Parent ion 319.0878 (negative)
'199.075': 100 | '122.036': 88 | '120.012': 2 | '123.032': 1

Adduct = [M-H]-
Formula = C14H16N4O3S
Fragments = 122.036 C5H4N3O-
Rdbe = 9
Smiles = Cc1c[nH]nc1NC(=O)c1cccc(S(=O)(=O)NC2CC2)c1
Instrument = Bruker timsTOF Pro 2
Collision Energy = 40 eV
Ccs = 174.5
